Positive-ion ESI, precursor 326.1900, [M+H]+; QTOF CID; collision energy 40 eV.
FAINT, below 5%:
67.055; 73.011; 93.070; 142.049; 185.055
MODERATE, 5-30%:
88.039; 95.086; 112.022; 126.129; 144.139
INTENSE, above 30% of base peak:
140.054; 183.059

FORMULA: C16H27N3O2S
SMILES: Cc1csc(CCCNC(=O)N(C)CC2CCCCC2O)n1
